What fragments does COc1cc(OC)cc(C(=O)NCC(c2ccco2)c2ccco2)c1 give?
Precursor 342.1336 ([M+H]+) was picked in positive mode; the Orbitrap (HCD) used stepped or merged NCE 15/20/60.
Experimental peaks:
93.033	60	C6H5O+
105.070	15	C8H9+
139.075	21	C8H11O2+
155.070	32
161.060	100	C10H9O2+
165.055	27	C9H9O3+
182.081	77	C9H12NO3+
342.131	17
